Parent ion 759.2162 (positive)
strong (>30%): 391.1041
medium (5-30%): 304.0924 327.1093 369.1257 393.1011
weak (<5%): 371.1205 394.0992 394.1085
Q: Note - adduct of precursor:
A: [2M+Na]+
Q: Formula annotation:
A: C17H21ClN2O5
Q: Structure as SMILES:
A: CC(=O)N(CC(=O)O)CC1CN(C(=O)c2ccc(Cl)c(C)c2)CCO1
Q: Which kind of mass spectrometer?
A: Bruker timsTOF Pro 2
Q: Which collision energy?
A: 40 eV
Q: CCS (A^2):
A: 264.4
